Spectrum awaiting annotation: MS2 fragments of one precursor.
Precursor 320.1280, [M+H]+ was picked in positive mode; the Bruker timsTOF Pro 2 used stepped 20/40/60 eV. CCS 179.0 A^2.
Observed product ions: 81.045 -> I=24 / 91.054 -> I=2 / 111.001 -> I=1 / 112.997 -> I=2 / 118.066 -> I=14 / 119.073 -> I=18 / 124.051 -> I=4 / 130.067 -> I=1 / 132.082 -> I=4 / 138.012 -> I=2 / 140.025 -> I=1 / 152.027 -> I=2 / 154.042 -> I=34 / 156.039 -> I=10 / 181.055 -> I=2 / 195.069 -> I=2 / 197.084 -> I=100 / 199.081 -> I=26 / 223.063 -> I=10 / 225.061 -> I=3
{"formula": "C15H18ClN5O", "smiles": "O=C(NCc1cc[nH]n1)N1CCN(c2cccc(Cl)c2)CC1"}
